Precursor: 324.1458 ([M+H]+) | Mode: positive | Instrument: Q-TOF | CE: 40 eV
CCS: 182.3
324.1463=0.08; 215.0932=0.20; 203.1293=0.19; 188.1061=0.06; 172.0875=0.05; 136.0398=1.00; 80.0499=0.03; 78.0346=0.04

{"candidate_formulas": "C10H22F4N3O2P (-0.2 ppm), C17H17N5O2 (+0.9 ppm), C14H23F2NO3S (+5.7 ppm); 35 CHNOPSFCl formulas within 10 ppm", "formula": "C17H17N5O2", "fragments": "215.0932 C11H11N4O+; 172.0875 C10H10N3+; 136.0398 C7H6NO2+; 78.0346 C5H4N+", "name": "N-[3-(4,5-dimethyl-4H-1,2,4-triazol-3-yl)phenyl]-2-methoxypyridine-3-carboxamide", "smiles": "COc1ncccc1C(=O)Nc1cccc(-c2nnc(C)n2C)c1"}
